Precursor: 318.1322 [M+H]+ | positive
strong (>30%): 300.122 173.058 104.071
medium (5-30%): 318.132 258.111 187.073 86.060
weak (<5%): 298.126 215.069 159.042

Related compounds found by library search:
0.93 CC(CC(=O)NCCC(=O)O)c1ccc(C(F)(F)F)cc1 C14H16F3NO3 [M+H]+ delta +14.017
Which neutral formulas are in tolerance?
C10H24NO8P (+3.1 ppm), C15H18F3NO3 (+3.3 ppm), C9H20FN3O8 (+4.7 ppm), C12H25ClFNO3S (+6.8 ppm), C11H25FNO4PS (+7.3 ppm); 45 CHNOPSFCl formulas within 10 ppm
From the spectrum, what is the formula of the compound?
C15H18F3NO3
Neutral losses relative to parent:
H2O (water) to 300.122
Write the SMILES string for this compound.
C(C)(CC(=O)N(C)CCC(=O)O)c1cccc(C(F)(F)F)c1
Instrument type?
Bruker timsTOF Pro 2
Collision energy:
20 eV
CCS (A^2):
162.7
